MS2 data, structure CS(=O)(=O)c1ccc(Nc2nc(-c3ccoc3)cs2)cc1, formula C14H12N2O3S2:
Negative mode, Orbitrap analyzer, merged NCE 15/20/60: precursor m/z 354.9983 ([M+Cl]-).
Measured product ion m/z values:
# mz | abundance [%] | assignment
132.0323 | 3 | 
164.0042 | 2 | 
179.9991 | 4 | 
195.0226 | 47 | 
240.0355 | 25 | C13H8N2OS-
243.0227 | 9 | 
256.0304 | 7 | 
319.0216 | 100 | C14H11N2O3S2-
